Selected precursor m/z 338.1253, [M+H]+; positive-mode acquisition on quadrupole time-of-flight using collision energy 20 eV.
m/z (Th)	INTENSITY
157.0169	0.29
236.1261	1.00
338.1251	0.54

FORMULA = C14H19ClF3N3O
FRAGMENTS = 236.1261 C11H17F3NO+; 157.0169 C6H6ClN2O+
RDBE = 5
SMILES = C1CCCC(NC(=O)CCn2cc(Cl)cn2)C1CC(F)(F)F
